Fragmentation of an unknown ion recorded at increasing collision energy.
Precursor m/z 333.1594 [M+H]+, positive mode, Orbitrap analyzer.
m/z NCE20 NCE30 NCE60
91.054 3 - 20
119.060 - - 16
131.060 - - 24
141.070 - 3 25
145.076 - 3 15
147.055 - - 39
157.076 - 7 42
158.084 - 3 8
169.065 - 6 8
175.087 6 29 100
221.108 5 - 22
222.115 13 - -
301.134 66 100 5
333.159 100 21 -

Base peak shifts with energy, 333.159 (C21H21N2O2+) first, then 175.087 (C10H11N2O+) at the top of the ramp.
Fragments: 301.134 C20H17N2O+, 175.087 C10H11N2O+, 157.076 C10H9N2+, 147.055 C8H7N2O+, 145.076 C9H9N2+, 141.070 C11H9+, 131.060 C8H7N2+, 119.060 C7H7N2+
Formula: C21H20N2O2
Smiles: c12ccccc1c(OCCn1c(COC)nc3ccccc31)ccc2
